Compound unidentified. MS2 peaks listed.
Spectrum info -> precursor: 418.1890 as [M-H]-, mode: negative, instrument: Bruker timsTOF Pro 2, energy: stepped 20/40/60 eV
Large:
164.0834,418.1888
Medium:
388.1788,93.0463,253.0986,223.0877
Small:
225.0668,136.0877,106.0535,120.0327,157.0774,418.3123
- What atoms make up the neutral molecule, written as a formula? C23H25N5O3
- Substructures: amide; benzene ring; pyridine; pyrazole
- What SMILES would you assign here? C(=O)(Nc1cc(C(=O)N(C)C)ccn1)C1CCOC1c1ccnn1Cc1ccccc1
